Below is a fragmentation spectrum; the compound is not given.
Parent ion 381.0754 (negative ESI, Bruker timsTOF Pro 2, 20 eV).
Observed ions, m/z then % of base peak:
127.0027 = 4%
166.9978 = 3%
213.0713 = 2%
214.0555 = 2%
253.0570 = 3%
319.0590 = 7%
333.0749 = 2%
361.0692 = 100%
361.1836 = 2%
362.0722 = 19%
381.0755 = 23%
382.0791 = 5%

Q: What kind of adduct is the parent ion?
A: [M-H]-
Q: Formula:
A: C17H19FN2O3S2
Q: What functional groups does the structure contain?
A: amide; sulfonamide; thioether; benzene ring; aryl fluoride
Q: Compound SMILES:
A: Cc1ccc(NC(=O)CSc2ccccc2F)cc1S(=O)(=O)N(C)C
